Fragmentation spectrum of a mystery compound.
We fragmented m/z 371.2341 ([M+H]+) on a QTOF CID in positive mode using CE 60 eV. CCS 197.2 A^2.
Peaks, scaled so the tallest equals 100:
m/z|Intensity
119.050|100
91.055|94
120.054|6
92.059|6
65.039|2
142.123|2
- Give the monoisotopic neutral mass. 370.2256
- Main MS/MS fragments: 119.050 C8H7O+; 91.055 C7H7+
- Identify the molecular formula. C22H30N2O3
- Proper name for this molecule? 1-(4-methylbenzoyl)-3-[3-(oxolan-3-yl)pyrrolidine-1-carbonyl]piperidine
- Compound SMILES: Cc1ccc(C(=O)N2CCCC(C(=O)N3CCC(C4CCOC4)C3)C2)cc1
